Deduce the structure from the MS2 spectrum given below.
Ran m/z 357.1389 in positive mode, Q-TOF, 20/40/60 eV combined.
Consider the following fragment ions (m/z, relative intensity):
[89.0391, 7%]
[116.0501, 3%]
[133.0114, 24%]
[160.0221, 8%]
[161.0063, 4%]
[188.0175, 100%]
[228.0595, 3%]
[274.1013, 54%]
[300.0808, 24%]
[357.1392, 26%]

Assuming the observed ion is [M+H]+, M is 357.1389 - 1.0073 = 356.1316 Da.
Mass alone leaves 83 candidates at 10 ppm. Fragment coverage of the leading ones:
C11H20N10S2 +0.7 ppm, 99%
C18H20N4O2S +2.6 ppm, 100%
C17H22ClFN2O3 +3.7 ppm, 90%
C14H20N4O7 -4.4 ppm, 99%
C13H21ClN8S +5.0 ppm, 99%
Candidates C18H20N4O2S and C11H20N10S2 share identical fragment coverage; final call C18H20N4O2S (+2.6 ppm, RDBE 11).
Going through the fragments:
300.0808 C15H14N3O2S+, loss of C3H7N
274.1013 C14H16N3OS+, loss of C4H5NO
188.0175 C10H6NOS+, loss of C8H15N3O
160.0221 C9H6NS+, loss of C9H15N3O2
Here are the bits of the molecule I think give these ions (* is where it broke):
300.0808 *C(=O)NC1CCN(C(=O)c2ncsc2-c2ccccc2)C1
274.1013 *NC1CCN(C(=O)c2ncsc2-c2ccccc2)C1
188.0175 *C(=O)c1ncsc1-c1ccccc1
160.0221 *c1ncsc1-c1ccccc1
Final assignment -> 3-cyclopropyl-1-[1-(5-phenyl-1,3-thiazole-4-carbonyl)pyrrolidin-3-yl]urea, C18H20N4O2S, O=C(NC1CC1)NC1CCN(C(=O)c2ncsc2-c2ccccc2)C1
